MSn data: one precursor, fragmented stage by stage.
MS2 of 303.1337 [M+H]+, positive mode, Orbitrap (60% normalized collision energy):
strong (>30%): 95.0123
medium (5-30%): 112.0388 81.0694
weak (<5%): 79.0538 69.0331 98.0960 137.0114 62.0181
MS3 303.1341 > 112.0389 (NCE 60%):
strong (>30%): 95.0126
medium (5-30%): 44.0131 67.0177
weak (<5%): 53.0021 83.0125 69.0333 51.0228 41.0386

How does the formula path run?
C16H19N2O4+ -(C11H13NO2)-> C5H6NO2+
{"formula": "C16H18N2O4", "smiles": "O=C(NC1CCCCC1NC(=O)c1ccco1)c1ccco1"}
